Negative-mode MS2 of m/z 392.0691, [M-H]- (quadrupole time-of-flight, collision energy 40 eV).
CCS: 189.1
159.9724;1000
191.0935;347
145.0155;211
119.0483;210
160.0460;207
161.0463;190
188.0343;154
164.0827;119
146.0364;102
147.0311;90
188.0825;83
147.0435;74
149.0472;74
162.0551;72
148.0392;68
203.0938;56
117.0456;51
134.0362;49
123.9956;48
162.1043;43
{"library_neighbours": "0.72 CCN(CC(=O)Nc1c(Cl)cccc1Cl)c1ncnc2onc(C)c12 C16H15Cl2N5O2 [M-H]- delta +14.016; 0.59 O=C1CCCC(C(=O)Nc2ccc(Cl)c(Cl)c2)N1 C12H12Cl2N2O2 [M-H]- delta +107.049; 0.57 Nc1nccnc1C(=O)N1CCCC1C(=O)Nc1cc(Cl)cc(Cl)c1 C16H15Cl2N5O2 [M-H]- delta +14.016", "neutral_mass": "393.0759", "formula": "C17H17Cl2N5O2", "smiles": "CCCN(CC(=O)Nc1ccc(Cl)cc1Cl)c1ncnc2onc(C)c12", "name": "N-(2,4-dichlorophenyl)-2-({3-methyl-[1,2]oxazolo[5,4-d]pyrimidin-4-yl}(propyl)amino)acetamide"}
